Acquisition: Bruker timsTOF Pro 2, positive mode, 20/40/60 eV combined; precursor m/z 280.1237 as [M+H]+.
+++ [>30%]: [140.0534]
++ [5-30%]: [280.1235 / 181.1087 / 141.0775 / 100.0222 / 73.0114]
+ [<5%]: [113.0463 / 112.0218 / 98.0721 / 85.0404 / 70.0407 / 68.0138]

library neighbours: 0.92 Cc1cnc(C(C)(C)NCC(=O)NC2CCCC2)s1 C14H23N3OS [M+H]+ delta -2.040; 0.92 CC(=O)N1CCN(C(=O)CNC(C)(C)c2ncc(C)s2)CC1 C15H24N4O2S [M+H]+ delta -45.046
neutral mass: 279.1154
candidate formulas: C9H18FN5O2S (-0.4 ppm), C12H17N5OS (+3.7 ppm), C14H15F2N3O (-6.8 ppm); 22 CHNOPSFCl formulas within 10 ppm
formula: C12H17N5OS
smiles: CCn1nncc1C(=O)NC(C)(C)c1ncc(C)s1
